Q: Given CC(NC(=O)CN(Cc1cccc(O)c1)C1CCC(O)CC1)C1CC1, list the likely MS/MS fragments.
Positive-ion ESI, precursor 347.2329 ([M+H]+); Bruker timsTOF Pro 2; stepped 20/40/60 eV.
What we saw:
strong (>30%): 107.0499 [C7H7O+] 249.1609 [C14H21N2O2+] 347.2340 [C20H31N2O3+]
medium (5-30%): 77.0395 [C6H5+] 136.0765 [C8H10NO+] 181.0982 [C9H13N2O2+] 234.1502 [C14H20NO2+]
weak (<5%): 79.0549 [C6H7+] 81.0707 [C6H9+]
CCS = 189.0
